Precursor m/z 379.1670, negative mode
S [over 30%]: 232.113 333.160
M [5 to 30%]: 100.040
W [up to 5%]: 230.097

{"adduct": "[M+HCOO]-", "formula": "C21H22N2O2", "rdbe": "12", "smiles": "Cc1nc2ccccc2c(-c2ccccc2)c1CC(=O)NC(C)CO", "instrument": "Bruker timsTOF Pro 2", "collision_energy": "20 eV", "ccs": "195.5"}
